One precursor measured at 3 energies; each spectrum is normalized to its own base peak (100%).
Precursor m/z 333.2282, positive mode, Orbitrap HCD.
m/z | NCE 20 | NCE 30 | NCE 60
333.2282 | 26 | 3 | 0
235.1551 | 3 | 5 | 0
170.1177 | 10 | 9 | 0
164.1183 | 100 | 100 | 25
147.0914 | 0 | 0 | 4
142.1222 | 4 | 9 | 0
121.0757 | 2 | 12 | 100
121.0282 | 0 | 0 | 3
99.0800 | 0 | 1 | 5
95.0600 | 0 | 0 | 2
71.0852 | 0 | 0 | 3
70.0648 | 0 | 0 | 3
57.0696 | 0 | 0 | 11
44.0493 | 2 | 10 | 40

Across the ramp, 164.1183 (C9H14N3+) is the base peak at the low end and 121.0757 (C7H9N2+) at the high end.
Precursor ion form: [M+H]+
Fragmentation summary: 164.1183 C9H14N3+; 121.0757 C7H9N2+; 57.0696 C4H9+; 44.0493 C2H6N+
What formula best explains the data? C18H28N4O2
Known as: 3,3-DIMETHYL-N-{1-OXO-1-[4-(PYRIDIN-2-YL)PIPERAZIN-1-YL]PROPAN-2-YL}BUTANAMIDE
Structure, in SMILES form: CC(NC(=O)CC(C)(C)C)C(=O)N1CCN(c2ccccn2)CC1
